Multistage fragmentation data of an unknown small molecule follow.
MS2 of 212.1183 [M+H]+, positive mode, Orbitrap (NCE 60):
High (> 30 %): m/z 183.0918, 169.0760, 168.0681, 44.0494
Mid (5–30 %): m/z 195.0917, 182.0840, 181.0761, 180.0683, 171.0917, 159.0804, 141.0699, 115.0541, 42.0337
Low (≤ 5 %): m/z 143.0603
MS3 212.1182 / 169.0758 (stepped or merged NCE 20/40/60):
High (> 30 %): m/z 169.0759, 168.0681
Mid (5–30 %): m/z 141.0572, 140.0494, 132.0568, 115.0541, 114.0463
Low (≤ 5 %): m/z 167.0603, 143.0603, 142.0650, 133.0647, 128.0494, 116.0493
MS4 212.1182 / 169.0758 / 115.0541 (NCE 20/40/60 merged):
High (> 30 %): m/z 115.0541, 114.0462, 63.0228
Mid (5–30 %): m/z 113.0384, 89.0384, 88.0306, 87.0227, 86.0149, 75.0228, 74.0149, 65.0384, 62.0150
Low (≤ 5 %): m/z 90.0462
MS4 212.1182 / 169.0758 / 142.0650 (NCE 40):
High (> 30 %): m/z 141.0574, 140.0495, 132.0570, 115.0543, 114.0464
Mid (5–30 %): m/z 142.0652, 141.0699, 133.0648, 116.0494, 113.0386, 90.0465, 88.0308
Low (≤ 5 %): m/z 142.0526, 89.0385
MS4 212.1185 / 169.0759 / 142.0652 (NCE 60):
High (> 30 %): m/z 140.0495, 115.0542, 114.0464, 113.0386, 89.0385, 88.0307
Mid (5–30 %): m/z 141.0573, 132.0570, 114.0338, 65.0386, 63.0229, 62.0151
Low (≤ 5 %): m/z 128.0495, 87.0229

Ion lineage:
C13H14N3+, minus C2H5N gives C11H9N2+, minus C2H2N2 gives C9H7+
C13H14N3+, minus C2H5N gives C11H9N2+, minus CHN gives C10H8N+
C13H14N3+, minus C2H5N gives C11H9N2+, minus CHN gives C10H8N+
Candidate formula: C13H13N3
Known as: Varenicline
Annotated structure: c1cnc2cc3c(cc2n1)C1CNCC3C1
